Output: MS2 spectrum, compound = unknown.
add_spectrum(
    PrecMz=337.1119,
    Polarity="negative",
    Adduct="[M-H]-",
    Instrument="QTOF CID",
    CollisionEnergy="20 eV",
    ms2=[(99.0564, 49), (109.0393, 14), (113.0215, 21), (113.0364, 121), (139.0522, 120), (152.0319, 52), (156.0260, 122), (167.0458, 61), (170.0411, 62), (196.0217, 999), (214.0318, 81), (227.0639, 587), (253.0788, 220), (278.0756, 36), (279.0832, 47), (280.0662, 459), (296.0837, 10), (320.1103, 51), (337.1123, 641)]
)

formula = C15H16F2N4O3
name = 2-[(3,5-difluorophenyl)formamido]-N-methyl-N-[1-(3-methyl-1,2,4-oxadiazol-5-yl)ethyl]acetamide
smiles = Cc1noc(C(C)N(C)C(=O)CNC(=O)c2cc(F)cc(F)c2)n1
